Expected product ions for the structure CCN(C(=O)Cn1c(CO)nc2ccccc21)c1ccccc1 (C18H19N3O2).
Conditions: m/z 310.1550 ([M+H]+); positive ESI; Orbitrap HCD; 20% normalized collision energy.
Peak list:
134.096; 104 | 145.076; 64 | 292.145; 463 | 310.155; 1000
